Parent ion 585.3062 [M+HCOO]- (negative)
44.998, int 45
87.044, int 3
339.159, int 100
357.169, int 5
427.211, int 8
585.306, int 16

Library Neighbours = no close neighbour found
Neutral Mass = 540.3087
Formula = C32H44O7
Fragments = 427.211 C25H31O6-; 339.159 C21H23O4-; 44.998 CHO2-
Class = Steroids and steroid derivatives / Pregnane steroids
Smiles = CC(C)C(=O)OCC(=O)C12OC(C3CCCCC3)OC1CC1C3CCC4=CC(=O)C=CC4(C)C3C(O)CC12C
Name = Ciclesonide
Instrument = Orbitrap ID-X
Collision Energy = NCE 15
